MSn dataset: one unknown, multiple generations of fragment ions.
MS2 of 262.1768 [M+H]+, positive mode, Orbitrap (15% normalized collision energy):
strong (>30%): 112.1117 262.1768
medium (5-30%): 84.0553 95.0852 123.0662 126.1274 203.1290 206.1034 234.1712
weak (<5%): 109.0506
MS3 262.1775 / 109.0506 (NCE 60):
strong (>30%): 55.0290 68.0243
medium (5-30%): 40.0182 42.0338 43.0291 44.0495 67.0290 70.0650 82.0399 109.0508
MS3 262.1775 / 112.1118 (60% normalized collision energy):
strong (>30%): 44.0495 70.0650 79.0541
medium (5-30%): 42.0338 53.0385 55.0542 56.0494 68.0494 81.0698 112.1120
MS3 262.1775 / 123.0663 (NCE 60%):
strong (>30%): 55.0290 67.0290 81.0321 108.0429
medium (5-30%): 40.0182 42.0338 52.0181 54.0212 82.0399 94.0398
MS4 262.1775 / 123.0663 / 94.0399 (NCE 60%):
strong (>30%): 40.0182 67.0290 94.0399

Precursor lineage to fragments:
C12H20N7+, minus C5H6N6 gives C7H14N+
formula: C12H19N7
smiles: CNC1(CNc2nccn3nnnc23)CCCCC1
name: N-{[1-(methylamino)cyclohexyl]methyl}-[1,2,3,4]tetrazolo[1,5-a]pyrazin-8-amine
